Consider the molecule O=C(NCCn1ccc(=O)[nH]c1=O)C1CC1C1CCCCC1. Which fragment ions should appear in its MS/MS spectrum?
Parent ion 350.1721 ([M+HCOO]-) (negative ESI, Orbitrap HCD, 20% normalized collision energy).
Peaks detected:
304.1667=100
41.9981=9
111.0196=5
44.9977=3
261.1608=3
